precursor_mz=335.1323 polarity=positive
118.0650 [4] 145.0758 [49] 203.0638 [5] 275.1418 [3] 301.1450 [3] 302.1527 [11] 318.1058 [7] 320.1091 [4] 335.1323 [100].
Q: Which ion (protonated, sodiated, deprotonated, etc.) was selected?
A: [M+H]+
Q: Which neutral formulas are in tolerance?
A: C19H18N4S (-0.6 ppm), C13H25F3O2S2 (+0.6 ppm), C13H17F3N4O3 (-0.8 ppm), C21H19ClN2 (+4.0 ppm); 34 CHNOPSFCl formulas within 5 ppm
Q: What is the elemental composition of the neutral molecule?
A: C19H18N4S
Q: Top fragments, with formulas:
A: 320.1091 C18H16N4S+, 318.1058 C19H16N3S+, 203.0638 C11H11N2S+, 145.0758 C9H9N2+
Q: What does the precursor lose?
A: CH3 (a methyl radical) to 320.1091; H3N (ammonia) to 318.1058
Q: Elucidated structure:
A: Cc1ccc2nc(CSc3nc4c(cc3C#N)CCCC4)[nH]c2c1
Q: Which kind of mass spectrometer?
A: Orbitrap ID-X
Q: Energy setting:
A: NCE 15/20/60 merged
